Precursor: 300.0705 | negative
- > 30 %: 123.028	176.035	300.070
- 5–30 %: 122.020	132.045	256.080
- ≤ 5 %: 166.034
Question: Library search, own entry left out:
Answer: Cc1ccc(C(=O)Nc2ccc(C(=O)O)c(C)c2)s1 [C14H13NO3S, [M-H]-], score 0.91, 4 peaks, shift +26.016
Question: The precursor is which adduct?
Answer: [M-H]-
Question: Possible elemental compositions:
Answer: C16H15NO3S (+1.7 ppm), C16H12FNO4 (+9.1 ppm), C14H14F3NOS (+9.8 ppm); 45 CHNOPSFCl formulas within 10 ppm
Question: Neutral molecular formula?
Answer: C16H15NO3S
Question: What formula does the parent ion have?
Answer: C16H14NO3S-
Question: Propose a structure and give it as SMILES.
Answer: Cc1ccc(C(=O)O)cc1NC(=O)c1sccc1C1CC1
Question: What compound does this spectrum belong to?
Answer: 3-(3-cyclopropylthiophene-2-amido)-4-methylbenzoic acid
Question: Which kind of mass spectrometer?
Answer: Bruker timsTOF Pro 2
Question: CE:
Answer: stepped 20/40/60 eV
Question: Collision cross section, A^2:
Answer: 179.7
